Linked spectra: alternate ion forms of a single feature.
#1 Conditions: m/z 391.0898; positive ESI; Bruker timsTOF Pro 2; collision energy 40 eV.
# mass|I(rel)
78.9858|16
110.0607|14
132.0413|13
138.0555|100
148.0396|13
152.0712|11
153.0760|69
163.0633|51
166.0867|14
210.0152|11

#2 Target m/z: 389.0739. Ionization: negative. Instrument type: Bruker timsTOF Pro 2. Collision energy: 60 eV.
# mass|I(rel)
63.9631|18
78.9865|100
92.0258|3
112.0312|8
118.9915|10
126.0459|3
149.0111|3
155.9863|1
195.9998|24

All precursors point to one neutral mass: 390.0825 from 391.0898 as [M+H]+; 390.0812 from 389.0739 as [M-H]-.
formula	C14H16F2N4O5S
fragments	from the [M+H]+ precursor, 166.0867 C9H12NO2+; 148.0396 C8H6NO2+; 138.0555 C7H8NO2+; 78.9858 CH3O2S+
smiles	COc1ccc(NC(=O)Cn2nc(C(F)F)c(S(C)(=O)=O)n2)cc1OC
